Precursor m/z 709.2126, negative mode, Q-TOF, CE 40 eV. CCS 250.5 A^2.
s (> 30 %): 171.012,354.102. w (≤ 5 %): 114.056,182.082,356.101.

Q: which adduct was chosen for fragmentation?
[2M-H]-
Molecule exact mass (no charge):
355.1090
Formula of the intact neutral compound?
C16H21NO6S
Which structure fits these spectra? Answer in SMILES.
OC(=O)C1CCCN1C(=O)CCCOc1ccc(S(C)(=O)=O)cc1
